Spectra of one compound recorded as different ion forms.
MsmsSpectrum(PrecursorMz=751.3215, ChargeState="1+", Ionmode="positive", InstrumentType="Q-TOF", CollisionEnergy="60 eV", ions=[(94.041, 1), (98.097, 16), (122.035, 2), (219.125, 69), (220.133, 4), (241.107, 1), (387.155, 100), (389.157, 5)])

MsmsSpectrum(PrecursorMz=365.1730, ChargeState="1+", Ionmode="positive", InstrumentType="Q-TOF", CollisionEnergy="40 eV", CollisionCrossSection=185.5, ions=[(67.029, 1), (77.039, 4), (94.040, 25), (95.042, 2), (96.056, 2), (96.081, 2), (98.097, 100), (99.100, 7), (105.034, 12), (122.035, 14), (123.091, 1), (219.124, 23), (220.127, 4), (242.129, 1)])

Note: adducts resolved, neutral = 364.1661 from 751.3215 as [2M+Na]+; 364.1657 from 365.1730 as [M+H]+.
Formula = C19H20N6O2
Fragments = from the [M+H]+ precursor, 219.124 C11H15N4O+, 122.035 C5H4N3O+, 105.034 C7H5O+, 98.097 C6H12N+, 94.040 C4H4N3+
Smiles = n1oc(-c2ccccc2)nc1C1CCCCCN1C(=O)c1nccnc1N
